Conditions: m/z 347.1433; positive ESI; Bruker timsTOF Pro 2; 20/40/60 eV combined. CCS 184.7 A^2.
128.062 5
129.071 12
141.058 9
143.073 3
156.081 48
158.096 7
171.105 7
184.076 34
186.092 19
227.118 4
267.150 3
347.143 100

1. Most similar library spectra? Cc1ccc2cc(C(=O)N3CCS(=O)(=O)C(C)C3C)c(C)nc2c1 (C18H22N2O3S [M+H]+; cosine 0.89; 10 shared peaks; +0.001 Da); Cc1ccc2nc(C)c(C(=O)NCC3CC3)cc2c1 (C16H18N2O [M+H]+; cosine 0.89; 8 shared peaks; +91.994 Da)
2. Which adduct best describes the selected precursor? [M+H]+
3. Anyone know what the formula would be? C18H22N2O3S
4. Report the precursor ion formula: C18H23N2O3S+
5. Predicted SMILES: Cc1ccc2cc(C(=O)N3CCS(=O)(=O)C(C)(C)C3)c(C)nc2c1
6. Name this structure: 4-(2,7-dimethylquinoline-3-carbonyl)-2,2-dimethyl-1lambda6-thiomorpholine-1,1-dione
